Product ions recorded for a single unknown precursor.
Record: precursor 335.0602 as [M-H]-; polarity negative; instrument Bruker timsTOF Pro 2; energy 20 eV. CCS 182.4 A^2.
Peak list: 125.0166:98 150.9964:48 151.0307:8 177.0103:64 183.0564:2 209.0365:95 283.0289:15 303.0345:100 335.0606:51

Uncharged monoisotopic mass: 336.0677
Which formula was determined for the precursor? C16H13ClFN2O3-
Peak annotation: 303.0345 C15H9ClFN2O2-; 209.0365 C9H6FN2O3-; 177.0103 C8H2FN2O2-; 125.0166 C7H6Cl-
Formula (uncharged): C16H14ClFN2O3
Translate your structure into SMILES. COC(=O)Nc1cc(NC(=O)Cc2ccc(Cl)cc2)ccc1F
Compound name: methyl N-{5-[2-(4-chlorophenyl)acetamido]-2-fluorophenyl}carbamate
